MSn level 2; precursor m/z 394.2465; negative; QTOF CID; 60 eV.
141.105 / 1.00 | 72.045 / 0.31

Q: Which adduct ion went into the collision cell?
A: [M+HCOO]-
Q: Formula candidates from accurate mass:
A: C18H31N5O2 (+1.5 ppm), C13H32ClN9 (+3.9 ppm), C15H35N5O2S (-8.2 ppm), C18H36FNO2S (+9.2 ppm); 11 CHNOPSFCl formulas within 10 ppm
Q: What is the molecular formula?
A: C18H31N5O2
Q: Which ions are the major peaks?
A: 141.105 C7H13N2O-, 72.045 C3H6NO-
Q: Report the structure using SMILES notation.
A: CNC(=O)C1CCCN(C(=O)NC(C)c2cn(C(C)(C)C)nc2C)C1
